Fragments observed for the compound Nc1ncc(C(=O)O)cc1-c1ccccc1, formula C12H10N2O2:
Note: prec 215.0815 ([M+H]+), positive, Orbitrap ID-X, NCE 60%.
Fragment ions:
(105.033, 0.09) (115.054, 1.00) (116.049, 0.05) (127.054, 0.17) (128.049, 0.12) (140.050, 0.07) (142.065, 0.30) (145.065, 0.47) (146.060, 0.14) (152.049, 0.27) [C11H6N+] (153.057, 0.12) [C11H7N+] (154.065, 0.63) [C11H8N+] (155.060, 0.27) (168.068, 0.07) [C11H8N2+] (169.076, 0.16) [C11H9N2+] (170.060, 0.30) [C11H8NO+] (180.045, 0.08) [C12H6NO+] (187.087, 0.10) [C11H11N2O+] (198.055, 0.17) [C12H8NO2+] (215.082, 0.06) [C12H11N2O2+]
